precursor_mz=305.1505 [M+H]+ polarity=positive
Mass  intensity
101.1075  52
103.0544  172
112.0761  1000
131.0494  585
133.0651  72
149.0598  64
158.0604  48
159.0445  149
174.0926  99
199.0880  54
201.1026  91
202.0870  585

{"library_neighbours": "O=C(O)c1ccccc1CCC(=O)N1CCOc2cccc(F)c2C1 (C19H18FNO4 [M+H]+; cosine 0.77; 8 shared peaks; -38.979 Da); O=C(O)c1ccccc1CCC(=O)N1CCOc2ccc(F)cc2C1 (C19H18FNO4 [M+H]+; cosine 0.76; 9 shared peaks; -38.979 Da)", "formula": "C16H20N2O4", "precursor_ion": "C16H21N2O4+", "smiles": "CC1(C)C(=O)NCCN1C(=O)CCc1ccccc1C(=O)O", "instrument": "Bruker timsTOF Pro 2", "collision_energy": "40 eV", "ccs": "169.3"}
